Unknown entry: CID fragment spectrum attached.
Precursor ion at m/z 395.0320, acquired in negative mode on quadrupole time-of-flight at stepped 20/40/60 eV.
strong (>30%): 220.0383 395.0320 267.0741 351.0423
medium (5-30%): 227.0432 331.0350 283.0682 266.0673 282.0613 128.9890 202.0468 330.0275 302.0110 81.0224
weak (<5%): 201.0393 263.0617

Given [M-H]-, one obtains M = 395.0320 + 1.0073 = 396.0393 Da.
The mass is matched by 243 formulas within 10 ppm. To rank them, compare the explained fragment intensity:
C12H17N2O9PS +0.1 ppm, 100%
C17H11F3N2O4S +0.3 ppm, 100%
C13H17ClN2O8S -0.3 ppm, 100%
C15H8N8O4S +0.9 ppm, 100%
C11H13FN4O9S +1.4 ppm, 100%
Although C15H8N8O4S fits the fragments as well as C17H11F3N2O4S does, the formula is C17H11F3N2O4S (+0.3 ppm, RDBE 12).
Product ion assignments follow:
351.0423 C16H10F3N2O2S-, loss of carbon dioxide (CO2)
331.0350 C16H9F2N2O2S-, loss of CHFO2
220.0383 C12H5F3N-, loss of C5H5NO4S
202.0468 C12H6F2N-, loss of C5H4FNO4S
128.9890 C4H3NO2S-, loss of C13H7F3NO2
81.0224 C4H3NO-, loss of C13H7F3NO3S
Candidate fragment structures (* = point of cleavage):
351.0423 *c1cc(S(=O)(=O)Nc2ccccc2-c2cc(F)c(F)c(F)c2)c[nH]1
220.0383 *Nc1ccccc1-c1cc(F)c(F)c(F)c1
128.9890 *c1cc(S(*)(=O)=O)c[nH]1
Note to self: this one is c1(-c2cc(F)c(F)c(F)c2)ccccc1NS(=O)(=O)c1c[nH]c(C(=O)O)c1, C17H11F3N2O4S.
